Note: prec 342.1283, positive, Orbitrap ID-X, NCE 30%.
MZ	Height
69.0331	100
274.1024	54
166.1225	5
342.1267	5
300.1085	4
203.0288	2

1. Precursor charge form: [M+H]+
2. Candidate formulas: C15H20FN3O3S (+0.2 ppm), C12H21F2N3O4S (-3.1 ppm), C10H24ClN7S2 (-3.8 ppm), C10H15F4N7O2 (-3.8 ppm); 29 CHNOPSFCl formulas within 5 ppm
3. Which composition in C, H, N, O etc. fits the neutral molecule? C15H20FN3O3S
4. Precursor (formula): C15H21FN3O3S+
5. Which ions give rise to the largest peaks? 274.1024 C11H17FN3O2S+; 166.1225 C10H16NO+; 69.0331 C4H5O+
6. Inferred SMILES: C1(C)(C)CN(C(=O)C2CC2)CCN1S(=O)(=O)c1cncc(F)c1
